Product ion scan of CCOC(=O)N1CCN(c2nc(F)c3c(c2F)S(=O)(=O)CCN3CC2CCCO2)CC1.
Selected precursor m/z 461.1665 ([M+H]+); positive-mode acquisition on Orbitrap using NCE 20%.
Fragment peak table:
**+++ (over 30%)** 85.064 [C5H9O+], 461.167 [C19H27F2N4O5S+]
**++ (5 to 30%)** 415.125 [C17H21F2N4O4S+]
**+ (up to 5%)** 67.054 [C5H7+], 116.070 [C5H10NO2+], 349.077 [C12H15F2N4O4S+], 377.108 [C17H18FN4O3S+]
